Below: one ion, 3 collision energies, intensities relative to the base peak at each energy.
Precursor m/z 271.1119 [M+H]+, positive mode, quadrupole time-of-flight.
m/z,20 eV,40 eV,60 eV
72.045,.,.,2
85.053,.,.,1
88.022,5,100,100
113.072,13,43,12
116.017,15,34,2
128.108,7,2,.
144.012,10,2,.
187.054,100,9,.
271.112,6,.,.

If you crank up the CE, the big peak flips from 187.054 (C7H11N2O2S+) to 88.022 (C3H6NS+).
{"formula": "C12H18N2O3S", "smiles": "O=C1CSCN1CC(=O)N1CCOCC1C1CC1"}
